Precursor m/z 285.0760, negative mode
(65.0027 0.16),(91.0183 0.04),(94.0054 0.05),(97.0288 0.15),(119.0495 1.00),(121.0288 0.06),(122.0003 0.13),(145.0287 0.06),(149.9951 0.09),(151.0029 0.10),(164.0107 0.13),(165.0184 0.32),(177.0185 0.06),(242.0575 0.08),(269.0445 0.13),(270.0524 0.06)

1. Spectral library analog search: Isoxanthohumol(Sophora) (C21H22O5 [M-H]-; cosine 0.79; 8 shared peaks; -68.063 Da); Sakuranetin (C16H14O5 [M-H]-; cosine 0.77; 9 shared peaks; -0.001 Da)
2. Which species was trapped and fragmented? [M-H]-
3. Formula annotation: C16H14O5
4. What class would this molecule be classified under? Linear 1,3-diarylpropanoids
5. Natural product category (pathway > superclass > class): Shikimates and Phenylpropanoids / Flavonoids
6. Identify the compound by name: Helichrysetin
7. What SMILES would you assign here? COc1cc(O)cc(O)c1C(=O)C=Cc1ccc(O)cc1
8. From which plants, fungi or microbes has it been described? Alpinia roxburghii, Alpinia blepharocalyx and 2 more
9. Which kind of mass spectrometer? Orbitrap ID-X
10. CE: NCE 45
